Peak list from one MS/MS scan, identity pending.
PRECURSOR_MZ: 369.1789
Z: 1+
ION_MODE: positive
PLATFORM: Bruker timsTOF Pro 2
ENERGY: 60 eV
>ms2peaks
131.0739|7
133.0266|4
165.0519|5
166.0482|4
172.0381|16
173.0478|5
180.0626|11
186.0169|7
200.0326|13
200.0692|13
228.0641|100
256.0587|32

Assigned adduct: [M+H]+. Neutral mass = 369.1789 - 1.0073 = 368.1716 Da.
Formula: C19H23F3N2O2, +1.3 ppm, RDBE 8 (one of 69 candidates at 10 ppm).
Going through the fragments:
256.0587 C12H9F3NO2+, loss of C7H15N
228.0641 C11H9F3NO+, loss of C8H15NO
200.0692 C10H9F3N+, loss of C9H15NO2
200.0326 C9H5F3NO+, loss of C10H19NO
186.0169 C8H3F3NO+, loss of C11H21NO
Parts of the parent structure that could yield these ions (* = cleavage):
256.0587 *C(=O)c1cc(N2CCCC2=O)cc(C(F)(F)F)c1
228.0641 *c1cc(N2CCCC2=O)cc(C(F)(F)F)c1
The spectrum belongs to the C19H23F3N2O2 compound CC1(C)CCCN(C(=O)c2cc(N3CCCC3=O)cc(C(F)(F)F)c2)C1.
